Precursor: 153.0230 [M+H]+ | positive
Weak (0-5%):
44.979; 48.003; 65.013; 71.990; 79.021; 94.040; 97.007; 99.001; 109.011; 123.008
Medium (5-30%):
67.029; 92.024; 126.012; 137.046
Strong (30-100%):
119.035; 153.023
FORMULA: C5H4N4S
NEUTRAL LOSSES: H2S (hydrogen sulfide) to 119.035
RDBE: 6
CLASS: Imidazopyrimidines / Purines and purine derivatives
GROUPS: thiol; imidazole; pyrimidine
SMILES: Sc1ncnc2nc[nH]c12
NAME: mercaptopurine
INSTRUMENT: Orbitrap ID-X
COLLISION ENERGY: NCE 20/45/60 merged
